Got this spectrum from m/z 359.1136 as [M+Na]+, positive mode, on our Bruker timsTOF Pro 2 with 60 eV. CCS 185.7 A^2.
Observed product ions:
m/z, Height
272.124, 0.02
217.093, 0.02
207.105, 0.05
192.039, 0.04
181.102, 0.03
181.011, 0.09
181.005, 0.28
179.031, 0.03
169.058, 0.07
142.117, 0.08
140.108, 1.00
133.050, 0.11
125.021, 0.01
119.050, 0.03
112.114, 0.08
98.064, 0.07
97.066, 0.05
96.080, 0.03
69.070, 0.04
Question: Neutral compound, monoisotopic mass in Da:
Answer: 336.1256
Question: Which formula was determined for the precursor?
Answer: C15H20N4NaO3S+
Question: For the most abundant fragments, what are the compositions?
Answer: 192.039 C8H6N3O3+, 179.031 C8H4N4Na+, 140.108 C8H14NO+, 97.066 C6H9O+, 96.080 C6H10N+, 69.070 C5H9+
Question: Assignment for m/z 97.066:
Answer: C6H9O+
Question: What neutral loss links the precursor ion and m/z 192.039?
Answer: C7H14NNaS
Question: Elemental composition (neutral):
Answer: C15H20N4O3S
Question: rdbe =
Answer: 8
Question: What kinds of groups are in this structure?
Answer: amide; lactam; thioether; pyrimidine
Question: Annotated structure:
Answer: O=C(NCCN1CCCCCC1=O)c1cnc2n(c1=O)CCS2
